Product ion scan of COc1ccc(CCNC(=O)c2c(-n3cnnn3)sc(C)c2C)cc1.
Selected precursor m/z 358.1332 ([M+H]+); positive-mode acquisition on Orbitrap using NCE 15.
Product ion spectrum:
128.0528,5 "C6H10NS+" / 135.0804,100 "C9H11O+"
152.1070,16 "C9H14NO+" / 153.0481,12
154.0321,16 "C7H8NOS+" / 179.0275,40
303.1165,2 / 313.1010,16
330.1273,35
